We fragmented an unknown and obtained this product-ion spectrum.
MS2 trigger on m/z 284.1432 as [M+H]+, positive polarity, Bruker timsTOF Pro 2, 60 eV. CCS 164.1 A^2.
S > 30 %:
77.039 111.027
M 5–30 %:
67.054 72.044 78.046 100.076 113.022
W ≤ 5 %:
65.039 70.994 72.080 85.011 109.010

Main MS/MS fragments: 111.027 C6H7S+, 100.076 C5H10NO+, 72.044 C3H6NO+. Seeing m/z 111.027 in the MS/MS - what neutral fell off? C7H15N3O2. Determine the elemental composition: C13H21N3O2S. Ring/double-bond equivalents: 5. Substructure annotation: amide; urea; thiophene. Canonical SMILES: Cc1ccc(CN(C)C(=O)NCCC(=O)N(C)C)s1.
